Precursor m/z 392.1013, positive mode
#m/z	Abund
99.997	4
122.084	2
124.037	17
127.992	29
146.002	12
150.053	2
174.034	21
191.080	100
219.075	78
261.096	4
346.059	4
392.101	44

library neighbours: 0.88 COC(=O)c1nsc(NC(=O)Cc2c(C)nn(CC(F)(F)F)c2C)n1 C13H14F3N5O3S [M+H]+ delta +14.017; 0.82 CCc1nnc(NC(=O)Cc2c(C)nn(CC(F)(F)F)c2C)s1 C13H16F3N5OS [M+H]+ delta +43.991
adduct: [M+H]+
candidate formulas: C21H23Cl2NS (+3.1 ppm), C14H16F3N5O3S (+3.7 ppm), C11H20F2N3O8P (-4.1 ppm); 159 CHNOPSFCl formulas within 10 ppm
formula: C14H16F3N5O3S
fragments: 219.075 C9H10F3N2O+; 191.080 C8H10F3N2+; 146.002 C3H4N3O2S+; 127.992 C3H2N3OS+; 99.997 C2H2N3S+
smiles: CCOC(=O)c1nnc(NC(=O)Cc2c(C)nn(CC(F)(F)F)c2C)s1
name: ethyl 5-{2-[3,5-dimethyl-1-(2,2,2-trifluoroethyl)-1H-pyrazol-4-yl]acetamido}-1,3,4-thiadiazole-2-carboxylate
instrument: Bruker timsTOF Pro 2
collision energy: 20/40/60 eV combined
ccs: 189.0
